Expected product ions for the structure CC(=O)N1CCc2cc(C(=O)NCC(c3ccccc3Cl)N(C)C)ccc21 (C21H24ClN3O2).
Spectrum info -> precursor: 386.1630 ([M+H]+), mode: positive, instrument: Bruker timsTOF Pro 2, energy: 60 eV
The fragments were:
91.055	2
117.058	3
118.066	26
146.061	100
188.071	6
CCS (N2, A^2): 198.6
